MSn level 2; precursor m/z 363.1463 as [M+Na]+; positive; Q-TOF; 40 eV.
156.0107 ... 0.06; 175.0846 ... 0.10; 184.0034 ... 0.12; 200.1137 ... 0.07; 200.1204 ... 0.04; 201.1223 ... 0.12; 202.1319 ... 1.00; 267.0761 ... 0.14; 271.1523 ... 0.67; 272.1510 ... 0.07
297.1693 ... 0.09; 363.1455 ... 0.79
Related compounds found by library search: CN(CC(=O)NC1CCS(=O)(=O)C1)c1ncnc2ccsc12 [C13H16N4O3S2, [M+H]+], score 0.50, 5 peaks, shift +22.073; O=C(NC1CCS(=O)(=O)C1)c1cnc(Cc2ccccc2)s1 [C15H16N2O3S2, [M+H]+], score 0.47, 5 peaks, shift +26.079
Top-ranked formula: C15H24N4O3S
Tentative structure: Cc1cc(C)n(C2CCCN(C(=O)CN3CCCS3(=O)=O)C2)n1
